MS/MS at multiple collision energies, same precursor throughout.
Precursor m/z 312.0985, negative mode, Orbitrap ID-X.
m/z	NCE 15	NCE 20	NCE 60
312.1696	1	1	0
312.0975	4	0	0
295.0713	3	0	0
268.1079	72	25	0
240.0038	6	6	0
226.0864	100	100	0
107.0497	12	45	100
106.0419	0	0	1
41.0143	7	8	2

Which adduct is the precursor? [M-H]-
Which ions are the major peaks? 268.1079 C15H14N3O2-, 107.0497 C7H7O-
Composition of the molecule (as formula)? C16H15N3O4
Resolved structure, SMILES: NC(N)=Nc1ccc(C(=O)Oc2ccc(CC(=O)O)cc2)cc1
